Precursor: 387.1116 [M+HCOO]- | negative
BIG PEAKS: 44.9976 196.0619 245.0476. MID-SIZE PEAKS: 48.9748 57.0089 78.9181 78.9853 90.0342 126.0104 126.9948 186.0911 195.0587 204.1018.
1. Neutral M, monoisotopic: 342.1135
2. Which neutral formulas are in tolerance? C19H19ClN2O2 (-0.3 ppm), C12H19ClN8S (-2.3 ppm), C14H22ClF3N2S (-3.0 ppm), C16H20ClFN2O3 (-3.7 ppm), C13H23FO7S (-4.3 ppm); 36 CHNOPSFCl formulas within 5 ppm
3. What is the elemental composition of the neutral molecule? C19H19ClN2O2
4. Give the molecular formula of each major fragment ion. 245.0476 C13H10ClN2O-
5. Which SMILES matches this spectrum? N(C(=O)c1ccc(Cl)c(NC(=O)C2CCCC2)c1)c1ccccc1
6. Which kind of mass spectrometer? Orbitrap ID-X
7. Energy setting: NCE 60
